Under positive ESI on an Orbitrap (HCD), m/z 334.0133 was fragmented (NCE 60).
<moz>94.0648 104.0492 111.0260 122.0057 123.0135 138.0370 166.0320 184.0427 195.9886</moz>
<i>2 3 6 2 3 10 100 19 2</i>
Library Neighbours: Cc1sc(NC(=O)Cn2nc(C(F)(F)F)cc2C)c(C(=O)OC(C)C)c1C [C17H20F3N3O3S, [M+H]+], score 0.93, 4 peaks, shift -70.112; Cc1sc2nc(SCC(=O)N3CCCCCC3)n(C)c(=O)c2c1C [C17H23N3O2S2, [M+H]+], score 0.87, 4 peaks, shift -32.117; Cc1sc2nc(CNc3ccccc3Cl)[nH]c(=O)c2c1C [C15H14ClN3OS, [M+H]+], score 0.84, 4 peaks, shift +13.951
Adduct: [M+H]+
Formula: C14H11N3OS3
Smiles: c12nc3n(c(=O)c1c(C)c(C)s2)N=C(c1cccs1)CS3
